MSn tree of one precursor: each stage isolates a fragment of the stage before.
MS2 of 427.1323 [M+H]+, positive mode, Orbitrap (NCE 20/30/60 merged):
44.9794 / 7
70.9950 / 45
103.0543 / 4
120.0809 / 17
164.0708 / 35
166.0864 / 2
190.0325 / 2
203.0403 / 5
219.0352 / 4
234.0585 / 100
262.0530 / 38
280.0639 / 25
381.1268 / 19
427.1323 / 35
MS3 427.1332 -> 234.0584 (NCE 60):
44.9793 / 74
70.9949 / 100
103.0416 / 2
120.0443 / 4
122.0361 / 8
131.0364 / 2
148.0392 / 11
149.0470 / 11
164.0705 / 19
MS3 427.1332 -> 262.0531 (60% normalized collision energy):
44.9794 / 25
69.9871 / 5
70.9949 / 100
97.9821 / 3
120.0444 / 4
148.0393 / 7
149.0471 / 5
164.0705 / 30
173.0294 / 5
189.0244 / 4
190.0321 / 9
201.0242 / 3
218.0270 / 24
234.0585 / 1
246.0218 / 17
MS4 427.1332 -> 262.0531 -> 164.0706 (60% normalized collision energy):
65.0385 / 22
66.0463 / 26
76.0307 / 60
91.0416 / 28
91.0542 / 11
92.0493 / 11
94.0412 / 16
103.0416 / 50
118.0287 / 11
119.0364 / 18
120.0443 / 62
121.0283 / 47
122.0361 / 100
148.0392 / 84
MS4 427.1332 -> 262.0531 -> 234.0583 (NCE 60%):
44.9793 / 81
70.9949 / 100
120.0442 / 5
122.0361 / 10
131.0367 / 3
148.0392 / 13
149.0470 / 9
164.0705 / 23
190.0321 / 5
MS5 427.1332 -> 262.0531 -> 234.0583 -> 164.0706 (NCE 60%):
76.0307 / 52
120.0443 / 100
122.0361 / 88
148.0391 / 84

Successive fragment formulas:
C22H23N2O5S+ -(C10H11NO3)-> C12H12NO2S+
C22H23N2O5S+ -(C9H11NO2)-> C13H12NO3S+ -(C4H2OS)-> C9H10NO2+
C22H23N2O5S+ -(C9H11NO2)-> C13H12NO3S+ -(CO)-> C12H12NO2S+ -(C3H2S)-> C9H10NO2+
formula: C22H22N2O5S
smiles: COc1cccc(-c2nc(CC(=O)NC(Cc3ccccc3)C(=O)O)cs2)c1OC
